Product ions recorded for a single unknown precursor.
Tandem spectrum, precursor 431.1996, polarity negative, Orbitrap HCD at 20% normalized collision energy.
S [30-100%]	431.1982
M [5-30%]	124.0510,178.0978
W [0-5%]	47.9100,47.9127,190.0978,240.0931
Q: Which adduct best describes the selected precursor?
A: [M-H]-
Q: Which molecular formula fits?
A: C24H25FN6O
Q: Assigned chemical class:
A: Benzimidazoles
Q: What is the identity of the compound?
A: Mizolastine
Q: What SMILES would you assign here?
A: CN(c1nccc(=O)[nH]1)C1CCN(c2nc3ccccc3n2Cc2ccc(F)cc2)CC1
